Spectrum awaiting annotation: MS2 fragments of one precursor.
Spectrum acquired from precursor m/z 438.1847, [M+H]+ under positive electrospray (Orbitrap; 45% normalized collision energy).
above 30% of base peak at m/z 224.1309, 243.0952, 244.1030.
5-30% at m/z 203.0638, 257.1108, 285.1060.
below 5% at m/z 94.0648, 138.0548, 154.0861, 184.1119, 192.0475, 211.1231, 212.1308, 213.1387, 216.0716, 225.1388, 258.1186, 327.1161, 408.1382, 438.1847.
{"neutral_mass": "437.1773", "precursor_ion": "C24H28N3O3S+", "fragments": "285.1060 C16H17N2OS+; 257.1108 C15H17N2S+; 244.1030 C14H16N2S+; 243.0952 C14H15N2S+; 203.0638 C11H11N2S+", "formula": "C24H27N3O3S", "rdbe": "13", "groups": "amide, methoxy, thioether, benzene ring", "smiles": "COc1ccc(OC)c(NC(=O)CSC2=NC3(CCCC3)N=C2c2ccc(C)cc2)c1"}
